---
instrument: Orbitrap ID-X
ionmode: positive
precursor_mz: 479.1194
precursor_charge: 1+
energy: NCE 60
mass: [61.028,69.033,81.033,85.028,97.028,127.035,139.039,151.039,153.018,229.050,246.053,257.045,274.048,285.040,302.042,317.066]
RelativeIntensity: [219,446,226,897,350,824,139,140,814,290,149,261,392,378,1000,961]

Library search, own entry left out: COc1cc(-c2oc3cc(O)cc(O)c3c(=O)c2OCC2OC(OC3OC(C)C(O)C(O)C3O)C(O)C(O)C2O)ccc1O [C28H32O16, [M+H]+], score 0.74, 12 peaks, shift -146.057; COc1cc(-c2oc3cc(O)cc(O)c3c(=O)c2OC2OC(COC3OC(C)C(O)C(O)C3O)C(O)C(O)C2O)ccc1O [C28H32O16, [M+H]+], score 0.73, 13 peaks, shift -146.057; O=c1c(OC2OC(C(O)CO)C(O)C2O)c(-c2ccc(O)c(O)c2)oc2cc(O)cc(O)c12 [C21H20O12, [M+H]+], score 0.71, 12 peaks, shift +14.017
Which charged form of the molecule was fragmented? [M+H]+
Give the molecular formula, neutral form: C22H22O12
Which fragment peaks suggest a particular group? 153.018 = flavonoid A-ring RDA ion (1,3A+)
What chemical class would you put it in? Flavonoid glycosides
Predicted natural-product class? Shikimates and Phenylpropanoids; Flavonoids
Which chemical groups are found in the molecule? phenol; alcohol; methoxy; glycoside; benzene ring
SMILES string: COc1cc(-c2oc3cc(O)cc(O)c3c(=O)c2OC2OC(CO)C(O)C(O)C2O)ccc1O
What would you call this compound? isorhamnetin-3-O-glucoside
Where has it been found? Ginkgo biloba, Brassica rapa, Anthyllis onobrychoides and 65 more
